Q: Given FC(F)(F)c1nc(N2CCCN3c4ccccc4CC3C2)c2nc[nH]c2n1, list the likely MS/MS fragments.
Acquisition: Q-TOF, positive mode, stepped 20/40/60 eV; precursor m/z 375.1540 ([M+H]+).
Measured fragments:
# >30%
375.154,216.050,146.097,144.081
# 5-30%
244.081,230.065,196.044,132.080,131.073,130.066,118.065,117.060
Ion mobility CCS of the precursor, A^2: 176.5
